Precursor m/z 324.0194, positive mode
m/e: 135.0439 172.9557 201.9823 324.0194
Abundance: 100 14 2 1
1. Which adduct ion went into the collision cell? [M+H]+
2. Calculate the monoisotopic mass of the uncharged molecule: 323.0116
3. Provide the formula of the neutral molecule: C15H11Cl2NO3
4. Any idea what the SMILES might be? O=C(NCc1ccc2c(c1)OCO2)c1c(Cl)cccc1Cl
5. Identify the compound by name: Alda-1
6. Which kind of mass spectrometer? Orbitrap ID-X
7. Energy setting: 15% (normalized)
